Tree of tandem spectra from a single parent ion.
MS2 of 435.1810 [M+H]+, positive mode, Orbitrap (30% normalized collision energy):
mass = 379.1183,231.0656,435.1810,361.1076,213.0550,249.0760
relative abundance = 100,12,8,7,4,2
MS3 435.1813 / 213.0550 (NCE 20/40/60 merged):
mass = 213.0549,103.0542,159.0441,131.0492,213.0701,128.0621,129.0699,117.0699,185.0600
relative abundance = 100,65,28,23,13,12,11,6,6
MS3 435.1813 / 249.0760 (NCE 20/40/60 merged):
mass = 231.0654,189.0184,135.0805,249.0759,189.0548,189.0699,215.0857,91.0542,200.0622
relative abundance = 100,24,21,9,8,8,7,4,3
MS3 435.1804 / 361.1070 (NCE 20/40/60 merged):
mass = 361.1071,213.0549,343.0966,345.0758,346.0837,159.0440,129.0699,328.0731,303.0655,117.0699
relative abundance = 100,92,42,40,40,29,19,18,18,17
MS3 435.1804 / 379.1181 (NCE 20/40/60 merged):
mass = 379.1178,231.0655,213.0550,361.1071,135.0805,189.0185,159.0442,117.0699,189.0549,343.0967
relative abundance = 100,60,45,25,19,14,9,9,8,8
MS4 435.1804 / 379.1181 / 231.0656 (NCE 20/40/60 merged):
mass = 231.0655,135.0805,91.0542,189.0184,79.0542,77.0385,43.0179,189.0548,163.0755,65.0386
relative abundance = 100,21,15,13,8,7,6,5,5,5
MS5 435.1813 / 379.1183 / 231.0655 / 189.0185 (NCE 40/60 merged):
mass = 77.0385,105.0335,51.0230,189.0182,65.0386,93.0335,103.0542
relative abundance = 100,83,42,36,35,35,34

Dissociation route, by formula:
C26H27O6+, minus C13H18O3 gives C13H9O3+
C26H27O6+, minus C4H10O gives C22H17O5+
C26H27O6+, minus C4H8 gives C22H19O6+
{"formula": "C26H26O6", "class": "Phenylpropanoids and polyketides > Isoflavonoids > Isoflavans", "smiles": "c1(=O)c(-c2ccc(O)cc2OC)coc2c(CC=C(C)C)c3c(c(O)c12)C=CC(C)(C)O3"}
